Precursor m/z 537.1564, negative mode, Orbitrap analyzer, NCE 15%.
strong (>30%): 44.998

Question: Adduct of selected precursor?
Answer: [M+HCOO]-
Question: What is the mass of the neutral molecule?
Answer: 492.1583
Question: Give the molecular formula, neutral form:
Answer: C25H30Cl2N2O4
Question: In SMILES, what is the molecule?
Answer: Cc1cc(Cl)ccc1OC(C)C(=O)N1CCCN(C(=O)C(C)Oc2ccc(Cl)cc2C)CC1
